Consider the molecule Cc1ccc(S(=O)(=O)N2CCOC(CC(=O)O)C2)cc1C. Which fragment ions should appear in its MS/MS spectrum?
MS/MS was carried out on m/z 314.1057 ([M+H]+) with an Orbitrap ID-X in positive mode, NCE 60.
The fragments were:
M (5 to 30%): 42.0337 [C2H4N+] 44.0493 [C2H6N+] 81.0695 84.0440 [C4H6NO+] 103.0538 [C8H7+] 110.0597 [C6H8NO+] 110.0961 128.1066
S (over 30%): 79.0539 82.0648 [C5H8N+] 83.0488 [C5H7O+] 105.0695 [C8H9+] 123.0800 156.1015 184.1330
